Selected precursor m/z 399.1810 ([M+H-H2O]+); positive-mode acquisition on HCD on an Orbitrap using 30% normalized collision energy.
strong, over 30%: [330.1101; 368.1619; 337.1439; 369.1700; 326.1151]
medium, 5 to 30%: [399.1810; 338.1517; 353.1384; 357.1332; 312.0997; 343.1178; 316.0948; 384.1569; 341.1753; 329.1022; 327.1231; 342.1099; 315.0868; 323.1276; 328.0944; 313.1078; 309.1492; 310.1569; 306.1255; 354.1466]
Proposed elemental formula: C23H28O7. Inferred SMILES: COc1cc2c(c(OC)c1OC)-c1c(cc3c(c1OC)OCO3)CC(C)C(C)C2O. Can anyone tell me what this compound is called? Gomisin O. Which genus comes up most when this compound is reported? Schisandra.
